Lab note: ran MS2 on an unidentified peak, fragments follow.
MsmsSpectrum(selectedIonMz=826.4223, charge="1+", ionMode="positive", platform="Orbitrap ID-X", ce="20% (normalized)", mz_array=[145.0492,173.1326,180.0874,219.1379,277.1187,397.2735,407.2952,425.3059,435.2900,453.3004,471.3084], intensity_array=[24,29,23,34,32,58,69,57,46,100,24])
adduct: [M+NH4]+
neutral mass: 808.3881
precursor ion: C41H64NO16+
fragments: 453.3004 C29H41O4+, 435.2900 C29H39O3+, 425.3059 C28H41O3+, 407.2952 C28H39O2+, 397.2735 C26H37O3+
formula: C41H60O16
rdbe: 12
class: Steroidal glycosides
groups: carboxylic acid, ester, aldehyde, alcohol, glycoside
smiles: C=C1CCC2(C(=O)OC3OC(CO)C(O)C(O)C3O)CCC3(C)C(=CCC4C5(C)CC(O)C(OC6OC(C(=O)O)C(O)C(O)C6O)C(C)(C=O)C5CCC43C)C2C1
